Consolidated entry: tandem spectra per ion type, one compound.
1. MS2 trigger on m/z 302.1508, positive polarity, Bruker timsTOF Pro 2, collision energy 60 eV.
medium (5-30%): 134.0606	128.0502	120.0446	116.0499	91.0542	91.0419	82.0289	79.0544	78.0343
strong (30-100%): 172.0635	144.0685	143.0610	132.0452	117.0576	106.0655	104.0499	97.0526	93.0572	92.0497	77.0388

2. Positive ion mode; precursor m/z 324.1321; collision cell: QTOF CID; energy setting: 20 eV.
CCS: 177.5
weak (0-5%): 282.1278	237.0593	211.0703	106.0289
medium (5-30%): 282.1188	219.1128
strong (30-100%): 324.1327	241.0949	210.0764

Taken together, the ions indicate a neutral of 301.1435 from 302.1508 as [M+H]+; 301.1429 from 324.1321 as [M+Na]+.
1. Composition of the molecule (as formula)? C16H19N3O3
2. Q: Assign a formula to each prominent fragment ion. from the [M+Na]+ precursor, 282.1188 C14H17N3NaO2+, 241.0949 C12H14N2NaO2+, 219.1128 C12H15N2O2+, 210.0764 C11H11N2NaO+
3. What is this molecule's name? N-[(5-methyl-1,2-oxazol-3-yl)methyl]-3-(morpholine-4-carbonyl)aniline
4. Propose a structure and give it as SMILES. Cc1cc(CNc2cccc(C(=O)N3CCOCC3)c2)no1
